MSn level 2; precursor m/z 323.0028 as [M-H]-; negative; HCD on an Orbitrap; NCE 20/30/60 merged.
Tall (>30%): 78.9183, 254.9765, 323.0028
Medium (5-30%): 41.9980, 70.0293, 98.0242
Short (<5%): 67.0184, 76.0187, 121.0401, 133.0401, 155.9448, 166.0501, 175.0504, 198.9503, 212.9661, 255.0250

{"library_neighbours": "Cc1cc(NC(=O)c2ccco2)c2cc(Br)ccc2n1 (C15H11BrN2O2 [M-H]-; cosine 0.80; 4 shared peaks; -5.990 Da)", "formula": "C13H13BrN2O3", "diagnostic_ions": "78.9183 = bromide; 41.9980 = cyanate", "smiles": "CC(O)(CNC(=O)c1cncc(Br)c1)c1ccco1"}
